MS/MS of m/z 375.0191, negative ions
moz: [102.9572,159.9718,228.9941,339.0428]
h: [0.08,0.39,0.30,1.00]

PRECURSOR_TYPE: [M+Cl]-. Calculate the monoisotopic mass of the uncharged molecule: 340.0494. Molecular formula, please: C14H14Cl2N4O2. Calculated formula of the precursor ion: C14H14Cl3N4O2-. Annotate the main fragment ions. 339.0428 C14H13Cl2N4O2-; 228.9941 C9H7Cl2N2O-. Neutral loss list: ClH (hydrogen chloride) to 339.0428. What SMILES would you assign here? Cc1noc(C2CN(CC(=O)Nc3ccc(Cl)c(Cl)c3)C2)n1. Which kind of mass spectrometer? Orbitrap ID-X. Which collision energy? merged NCE 15/20/60.
